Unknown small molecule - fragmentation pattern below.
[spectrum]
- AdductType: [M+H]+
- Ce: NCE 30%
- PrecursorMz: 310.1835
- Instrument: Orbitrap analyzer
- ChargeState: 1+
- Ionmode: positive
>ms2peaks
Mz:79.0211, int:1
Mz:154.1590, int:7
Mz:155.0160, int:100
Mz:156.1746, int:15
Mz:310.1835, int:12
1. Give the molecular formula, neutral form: C17H27NO2S
2. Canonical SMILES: Cc1sc(C(=O)O)cc1CN1CCCC(C(C)(C)C)CC1
